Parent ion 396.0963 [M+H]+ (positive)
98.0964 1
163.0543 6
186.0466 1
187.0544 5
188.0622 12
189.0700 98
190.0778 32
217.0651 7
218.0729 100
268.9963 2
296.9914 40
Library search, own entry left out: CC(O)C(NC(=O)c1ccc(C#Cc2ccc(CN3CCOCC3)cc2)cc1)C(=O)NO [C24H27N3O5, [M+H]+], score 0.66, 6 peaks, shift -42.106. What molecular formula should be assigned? C22H22BrNO. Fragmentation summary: 296.9914 C16H10BrO+, 218.0729 C16H10O+, 217.0651 C16H9O+, 190.0778 C15H10+, 189.0700 C15H9+, 188.0622 C15H8+, 187.0544 C15H7+. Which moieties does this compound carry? ketone, secondary amine, benzene ring, aryl bromide. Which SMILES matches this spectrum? O=C1C(=Cc2ccccc2)C(NC2CCCCC2)c2cc(Br)ccc21. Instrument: Orbitrap ID-X, MSn scans merged into one pseudo-MS2. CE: merged NCE 15/20/40/60.
